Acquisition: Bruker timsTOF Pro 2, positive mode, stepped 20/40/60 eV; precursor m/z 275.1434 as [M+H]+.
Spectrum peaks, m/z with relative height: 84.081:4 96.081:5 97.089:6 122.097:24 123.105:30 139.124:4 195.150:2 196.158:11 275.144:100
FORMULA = C12H22N2O3S
GROUPS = amide; sulfone; tertiary amine; piperidine; pyrrolidine
SMILES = CC(C(=O)NC1CCN2CCCCC12)S(C)(=O)=O
